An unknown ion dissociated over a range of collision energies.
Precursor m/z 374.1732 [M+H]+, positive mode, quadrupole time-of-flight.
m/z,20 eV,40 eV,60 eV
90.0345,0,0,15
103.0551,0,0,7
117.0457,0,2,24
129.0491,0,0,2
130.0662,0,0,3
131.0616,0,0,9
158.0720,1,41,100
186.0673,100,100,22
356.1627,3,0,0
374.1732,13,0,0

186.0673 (C10H8N3O+) rules the low-energy spectrum, and 158.0720 (C9H8N3+) rules the high-energy one.
1. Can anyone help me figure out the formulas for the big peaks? 186.0673 C10H8N3O+, 158.0720 C9H8N3+, 90.0345 C6H4N+
2. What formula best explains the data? C20H19N7O
3. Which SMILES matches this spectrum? CCc1n[nH]c(-c2ccccc2NC(=O)c2ccc(-c3nnc(C)[nH]3)cc2)n1
